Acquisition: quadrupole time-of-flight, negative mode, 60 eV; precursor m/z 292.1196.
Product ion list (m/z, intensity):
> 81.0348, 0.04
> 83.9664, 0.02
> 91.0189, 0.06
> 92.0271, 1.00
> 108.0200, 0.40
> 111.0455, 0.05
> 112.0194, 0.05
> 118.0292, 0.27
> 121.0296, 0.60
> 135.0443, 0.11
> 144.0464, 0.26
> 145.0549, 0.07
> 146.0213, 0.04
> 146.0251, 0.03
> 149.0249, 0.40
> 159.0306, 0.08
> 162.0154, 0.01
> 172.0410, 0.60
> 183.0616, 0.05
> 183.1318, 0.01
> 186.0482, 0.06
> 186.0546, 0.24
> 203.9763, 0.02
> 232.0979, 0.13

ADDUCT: [M-H]-
FORMULA: C15H19NO5
SMILES: COc1ccc(C(=O)NC2(C(=O)O)CCCC2)c(OC)c1
